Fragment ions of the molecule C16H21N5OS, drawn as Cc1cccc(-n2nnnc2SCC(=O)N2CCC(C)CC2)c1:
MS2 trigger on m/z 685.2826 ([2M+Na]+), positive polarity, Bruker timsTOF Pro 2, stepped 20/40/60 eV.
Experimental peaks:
120.079;28 (C6H11NNa+)
162.090;8 (C8H13NNaO+)
195.069;15
227.025;6
326.130;23
354.136;100 (C16H21N5NaOS+)
CCS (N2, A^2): 262.1
